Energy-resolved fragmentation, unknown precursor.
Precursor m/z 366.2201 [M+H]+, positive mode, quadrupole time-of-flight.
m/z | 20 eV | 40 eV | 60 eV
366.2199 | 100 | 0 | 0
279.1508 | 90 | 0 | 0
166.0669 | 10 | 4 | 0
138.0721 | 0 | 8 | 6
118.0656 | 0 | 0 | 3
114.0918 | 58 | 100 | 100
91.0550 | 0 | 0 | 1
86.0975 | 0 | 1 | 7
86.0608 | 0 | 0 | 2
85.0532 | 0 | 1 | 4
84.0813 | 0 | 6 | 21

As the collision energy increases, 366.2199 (C19H29FN3O3+) gives way to 114.0918 (C6H12NO+) as the dominant ion.
Provide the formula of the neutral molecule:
C19H28FN3O3
SMILES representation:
C1COCC(C(=O)NCC(c2cccc(F)c2)N2CCOCC2)N1CC
